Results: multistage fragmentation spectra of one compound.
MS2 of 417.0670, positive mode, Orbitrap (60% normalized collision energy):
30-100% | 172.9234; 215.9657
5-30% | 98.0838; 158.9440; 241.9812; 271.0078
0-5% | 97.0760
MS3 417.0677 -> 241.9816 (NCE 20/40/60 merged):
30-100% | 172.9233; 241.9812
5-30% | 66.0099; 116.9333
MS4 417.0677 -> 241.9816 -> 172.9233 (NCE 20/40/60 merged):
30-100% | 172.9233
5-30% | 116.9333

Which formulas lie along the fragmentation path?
C17H18BrN6O2+ -(C8H9N5)-> C9H9BrNO2+ -(C4H7N)-> C5H2BrO2+
Which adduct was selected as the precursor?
[M+H]+
Identify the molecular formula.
C17H17BrN6O2
Canonical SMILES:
O=C(c1ccc(Br)o1)N1CCN(Cc2nnnn2-c2ccccc2)CC1
